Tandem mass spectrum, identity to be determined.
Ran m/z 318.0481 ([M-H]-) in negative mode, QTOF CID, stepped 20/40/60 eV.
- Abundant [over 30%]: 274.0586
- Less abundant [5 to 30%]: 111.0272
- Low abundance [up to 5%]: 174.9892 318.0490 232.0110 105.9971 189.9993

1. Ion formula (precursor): C12H16NO5S2-
2. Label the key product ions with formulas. 274.0586 C11H16NO3S2-; 111.0272 C6H7S-
3. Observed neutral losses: CO2 (carbon dioxide) to 274.0586
4. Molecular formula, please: C12H17NO5S2
5. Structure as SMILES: Cc1cc(C)c(S(=O)(=O)N2CCOCC2CC(=O)O)s1
